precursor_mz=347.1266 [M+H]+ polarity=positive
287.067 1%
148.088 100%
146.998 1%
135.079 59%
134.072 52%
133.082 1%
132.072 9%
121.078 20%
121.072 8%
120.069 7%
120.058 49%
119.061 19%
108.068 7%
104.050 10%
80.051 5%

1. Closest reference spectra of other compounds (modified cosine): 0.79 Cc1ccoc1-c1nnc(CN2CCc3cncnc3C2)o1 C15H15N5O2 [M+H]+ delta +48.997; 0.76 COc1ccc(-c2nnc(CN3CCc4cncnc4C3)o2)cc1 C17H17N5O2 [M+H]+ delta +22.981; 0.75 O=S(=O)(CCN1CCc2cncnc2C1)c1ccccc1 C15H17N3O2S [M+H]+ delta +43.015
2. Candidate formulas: C17H19ClN4O2 (-1.0 ppm), C15H15FN6O3 (+1.0 ppm), C12H25ClFN2O4P (-9.0 ppm); 84 CHNOPSFCl formulas within 10 ppm
3. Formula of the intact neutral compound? C17H19ClN4O2
4. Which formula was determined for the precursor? C17H20ClN4O2+
5. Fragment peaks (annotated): 134.072 C7H8N3+; 120.069 C7H8N2+; 119.061 C7H7N2+; 108.068 C6H8N2+; 104.050 C7H6N+; 80.051 C5H6N+
6. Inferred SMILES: O=C(CN1CCc2cncnc2C1)NCCOc1cccc(Cl)c1
7. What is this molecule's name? N-[2-(3-chlorophenoxy)ethyl]-2-{5H,6H,7H,8H-pyrido[3,4-d]pyrimidin-7-yl}acetamide
8. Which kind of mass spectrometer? Bruker timsTOF Pro 2
9. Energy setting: 60 eV
10. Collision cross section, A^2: 170.7
